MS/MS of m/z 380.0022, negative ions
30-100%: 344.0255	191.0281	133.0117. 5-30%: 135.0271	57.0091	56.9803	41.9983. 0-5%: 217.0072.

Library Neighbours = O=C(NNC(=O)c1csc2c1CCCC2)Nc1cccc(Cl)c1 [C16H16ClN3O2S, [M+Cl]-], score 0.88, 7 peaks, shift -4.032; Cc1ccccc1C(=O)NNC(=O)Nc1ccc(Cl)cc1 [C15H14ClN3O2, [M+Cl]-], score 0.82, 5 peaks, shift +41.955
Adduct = [M+Cl]-
Neutral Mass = 345.0339
Candidate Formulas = C11H13Cl2N7S (-0.6 ppm), C9H15Cl2FN5O2P (+1.0 ppm), C16H12ClN3O2S (-3.1 ppm); 51 CHNOPSFCl formulas within 5 ppm
Formula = C16H12ClN3O2S
Neutral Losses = ClH (hydrogen chloride) to 344.0255
Smiles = O=C(NNC(=O)c1csc2ccccc12)Nc1cccc(Cl)c1
Instrument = Orbitrap ID-X, MSn scans merged into one pseudo-MS2
Collision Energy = stepped or merged NCE 15/20/40/60
